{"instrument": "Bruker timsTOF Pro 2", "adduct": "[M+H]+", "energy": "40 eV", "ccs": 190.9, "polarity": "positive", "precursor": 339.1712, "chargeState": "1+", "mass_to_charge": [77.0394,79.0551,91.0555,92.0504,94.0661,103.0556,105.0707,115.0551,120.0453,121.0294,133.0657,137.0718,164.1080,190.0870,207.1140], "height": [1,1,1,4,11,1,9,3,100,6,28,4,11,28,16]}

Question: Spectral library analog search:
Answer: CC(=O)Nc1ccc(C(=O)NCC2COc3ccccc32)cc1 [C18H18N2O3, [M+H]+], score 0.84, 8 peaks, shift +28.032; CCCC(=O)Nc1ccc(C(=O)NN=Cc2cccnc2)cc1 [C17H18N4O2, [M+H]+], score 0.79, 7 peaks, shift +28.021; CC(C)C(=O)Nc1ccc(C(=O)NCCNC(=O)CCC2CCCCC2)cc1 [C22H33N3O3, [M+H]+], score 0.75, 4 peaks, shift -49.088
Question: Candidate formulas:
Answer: C20H22N2O3 (+2.6 ppm), C10H20F6N6 (-4.3 ppm), C14H23N6O2P (+5.7 ppm), C18H21F3N2O (+9.8 ppm); 45 CHNOPSFCl formulas within 10 ppm
Question: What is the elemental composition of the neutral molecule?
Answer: C20H22N2O3
Question: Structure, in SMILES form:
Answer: CC(C)C(=O)Nc1ccc(C(=O)NC2c3ccccc3CC2O)cc1
Question: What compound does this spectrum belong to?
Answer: N-(2-hydroxy-2,3-dihydro-1H-inden-1-yl)-4-(2-methylpropanamido)benzamide
